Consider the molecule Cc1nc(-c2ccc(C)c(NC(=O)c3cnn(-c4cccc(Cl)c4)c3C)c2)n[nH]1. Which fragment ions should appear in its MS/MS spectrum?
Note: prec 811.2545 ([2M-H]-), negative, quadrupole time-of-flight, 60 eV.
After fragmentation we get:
    213.079/1000 = C11H9N4O-
    191.038/840 = C10H8ClN2-
    126.013/97
    297.090/30
CCS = 281.3
